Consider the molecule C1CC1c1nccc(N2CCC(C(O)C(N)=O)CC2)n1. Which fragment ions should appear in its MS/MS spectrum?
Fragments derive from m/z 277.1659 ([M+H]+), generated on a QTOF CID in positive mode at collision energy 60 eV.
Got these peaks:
M/Z, I
119.061, 0.87
120.069, 0.59
148.089, 1.00
160.088, 0.41
174.103, 0.54
188.120, 0.38
202.135, 0.77
232.145, 0.78
